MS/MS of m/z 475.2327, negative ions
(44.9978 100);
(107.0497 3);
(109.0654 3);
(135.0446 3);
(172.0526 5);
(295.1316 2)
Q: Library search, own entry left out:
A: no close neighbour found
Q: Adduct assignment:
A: [M+HCOO]-
Q: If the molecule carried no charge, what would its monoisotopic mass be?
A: 430.2355
Q: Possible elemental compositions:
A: C17H37F2N4O2PS (+0.5 ppm), C11H28F6N10O (-1.6 ppm), C25H34O6 (-2.4 ppm), C20H38Cl2F2N2O (+3.7 ppm); 51 CHNOPSFCl formulas within 5 ppm
Q: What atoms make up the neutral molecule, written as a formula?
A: C25H34O6
Q: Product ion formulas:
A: 172.0526 C11H8O2-; 135.0446 C8H7O2-; 109.0654 C7H9O-; 107.0497 C7H7O-; 44.9978 CHO2-
Q: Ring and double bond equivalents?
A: 9
Q: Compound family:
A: Hydroxysteroids
Q: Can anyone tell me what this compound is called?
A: budesonide
Q: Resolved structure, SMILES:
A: C1=CC(=O)C=C2CCC3C(C(O)CC4(C)C3CC3OC(CCC)OC34C(=O)CO)C12C
Q: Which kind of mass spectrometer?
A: Orbitrap ID-X
Q: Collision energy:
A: NCE 60
